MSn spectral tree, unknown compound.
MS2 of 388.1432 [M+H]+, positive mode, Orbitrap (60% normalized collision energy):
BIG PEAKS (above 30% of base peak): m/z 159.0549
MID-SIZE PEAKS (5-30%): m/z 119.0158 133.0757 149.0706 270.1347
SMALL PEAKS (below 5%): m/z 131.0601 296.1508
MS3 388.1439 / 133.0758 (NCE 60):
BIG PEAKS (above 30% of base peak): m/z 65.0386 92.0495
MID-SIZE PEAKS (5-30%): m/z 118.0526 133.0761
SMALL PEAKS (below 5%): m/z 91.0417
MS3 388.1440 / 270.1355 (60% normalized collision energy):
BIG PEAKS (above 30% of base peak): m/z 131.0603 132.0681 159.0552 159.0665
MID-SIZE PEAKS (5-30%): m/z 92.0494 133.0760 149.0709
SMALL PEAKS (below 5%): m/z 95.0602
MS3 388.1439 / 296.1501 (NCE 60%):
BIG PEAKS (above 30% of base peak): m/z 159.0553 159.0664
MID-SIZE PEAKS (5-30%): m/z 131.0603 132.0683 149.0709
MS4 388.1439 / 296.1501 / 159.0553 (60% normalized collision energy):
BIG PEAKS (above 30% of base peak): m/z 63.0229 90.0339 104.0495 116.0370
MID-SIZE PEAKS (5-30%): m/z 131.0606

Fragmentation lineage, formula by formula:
C18H22N5O3S+, minus C10H13N3O3S gives C8H9N2+
C18H22N5O3S+, minus C4H6O2S gives C14H16N5O+
C18H22N5O3S+, minus C2H4O2S gives C16H18N5O+, minus C7H11N3 gives C9H7N2O+
Formula: C18H21N5O3S
Smiles: C(=O)(Nc1c(C)nn(C2CCS(=O)(=O)C2)c1C)c1ccc2c(c1)ncn2C
